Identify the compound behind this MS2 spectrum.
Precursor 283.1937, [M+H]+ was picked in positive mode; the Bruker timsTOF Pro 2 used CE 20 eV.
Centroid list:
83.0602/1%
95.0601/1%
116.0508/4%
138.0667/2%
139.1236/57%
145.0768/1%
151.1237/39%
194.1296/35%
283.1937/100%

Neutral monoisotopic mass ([M+H]+): 283.1937 - 1.0073 = 282.1864 Da
Mass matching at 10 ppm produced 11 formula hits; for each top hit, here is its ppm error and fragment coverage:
C16H27ClN2 +0.5 ppm, 70%
C14H23FN4O +3.0 ppm, 99%
C14H26N4S -4.9 ppm, 70%
C17H22N4 +7.0 ppm, 74%
C17H22N4 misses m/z 194.1296; C14H23FN4O gets it as C10H16N3O+.
Most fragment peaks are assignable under C14H23FN4O, so it is kept (+3.0 ppm, RDBE 5).
Fragment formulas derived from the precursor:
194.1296 C10H16N3O+, loss of C4H8FN
139.1236 C8H15N2+, loss of C6H9FN2O
116.0508 C5H7FNO+, loss of C9H17N3
Cleaved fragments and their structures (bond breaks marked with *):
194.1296 *C(=O)NCc1cn(CCCC)nc1C
139.1236 *c1cn(CCCC)nc1C
116.0508 *C(=O)N1CCC(F)C1
Answer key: (3S)-N-[(1-butyl-3-methyl-1H-pyrazol-4-yl)methyl]-3-fluoropyrrolidine-1-carboxamide (C14H23FN4O); SMILES CCCCn1cc(CNC(=O)N2CCC(F)C2)c(C)n1
